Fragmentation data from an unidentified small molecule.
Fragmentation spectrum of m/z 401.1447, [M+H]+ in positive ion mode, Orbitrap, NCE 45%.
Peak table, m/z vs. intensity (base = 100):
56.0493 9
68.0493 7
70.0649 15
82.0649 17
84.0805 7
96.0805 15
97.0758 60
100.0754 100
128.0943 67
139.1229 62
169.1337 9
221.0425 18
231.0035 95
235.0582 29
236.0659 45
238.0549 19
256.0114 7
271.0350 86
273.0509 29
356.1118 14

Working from [M+H]+: M = 401.1447 - 1.0073 = 400.1374 Da.
77 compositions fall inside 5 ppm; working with C22H25ClN2OS (-0.5 ppm; RDBE 11).
Annotated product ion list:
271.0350 C16H12ClS+, loss of C6H14N2O
236.0659 C16H12S+, loss of C6H14ClN2O
231.0035 C13H8ClS+, loss of C9H18N2O
139.1229 C8H15N2+, loss of C14H11ClOS
128.0943 C6H12N2O+, loss of C16H14ClS
100.0754 C5H10NO+, loss of C17H16ClNS
97.0758 C5H9N2+, loss of C17H17ClOS
Structural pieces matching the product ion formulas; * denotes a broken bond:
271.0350 *CCC=C1c2ccccc2Sc2ccc(Cl)cc21
236.0659 *CCC=C1c2ccccc2Sc2ccc(*)cc21
139.1229 *CCN1CCN(CC*)CC1
128.0943 *N1CCN(CCO)CC1
Identification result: Zuclopenthixol (C22H25ClN2OS) with SMILES OCCN1CCN(CCC=C2c3ccccc3Sc3ccc(Cl)cc32)CC1.
Class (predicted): Benzothiopyrans / 1-benzothiopyrans
